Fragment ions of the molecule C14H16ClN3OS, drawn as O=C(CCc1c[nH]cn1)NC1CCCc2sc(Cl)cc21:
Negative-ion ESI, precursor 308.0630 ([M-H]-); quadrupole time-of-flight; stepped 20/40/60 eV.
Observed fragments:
93.0464, int 0.02 [C5H5N2-]
120.0573, int 0.60 [C6H6N3-]
121.0412, int 0.28 [C6H5N2O-]
133.0114, int 0.06 [C8H5S-]
138.0676, int 1.00 [C6H8N3O-]
150.0376, int 0.08 [C8H8NS-]
308.0636, int 0.43 [C14H15ClN3OS-]
Collision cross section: 171.6
